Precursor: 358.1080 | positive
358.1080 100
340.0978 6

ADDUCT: [M+H]+
NEUTRAL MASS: 357.1011
FORMULA: C16H21Cl2N3O2
FRAGMENTS: 340.0978 C16H20Cl2N3O+
CLASS: Organoheterocyclic compounds / Benzimidazoles
SMILES: Cn1c(CCCC(=O)O)nc2cc(N(CCCl)CCCl)ccc21
NAME: Bendamustine
INSTRUMENT: Orbitrap ID-X
COLLISION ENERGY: 20% (normalized)
